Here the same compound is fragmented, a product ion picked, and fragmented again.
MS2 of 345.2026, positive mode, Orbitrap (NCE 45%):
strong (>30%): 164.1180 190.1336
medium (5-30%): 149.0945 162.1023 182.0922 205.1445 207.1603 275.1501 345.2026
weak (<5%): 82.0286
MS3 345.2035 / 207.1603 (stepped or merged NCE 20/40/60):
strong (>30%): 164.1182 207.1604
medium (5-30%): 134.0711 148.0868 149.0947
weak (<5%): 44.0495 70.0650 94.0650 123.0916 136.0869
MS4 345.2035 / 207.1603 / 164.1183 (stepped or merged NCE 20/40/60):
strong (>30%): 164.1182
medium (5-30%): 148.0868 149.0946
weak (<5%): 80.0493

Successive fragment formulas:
C17H25N6O2+, minus C6H6N2O2 gives C11H19N4+, minus C2H5N gives C9H14N3+
Question: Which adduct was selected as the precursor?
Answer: [M+H]+
Question: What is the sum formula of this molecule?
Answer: C17H24N6O2
Question: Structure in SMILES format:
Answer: CCc1c(C)ncnc1N1CCN(c2cc(=O)n(C)c(=O)n2C)CC1
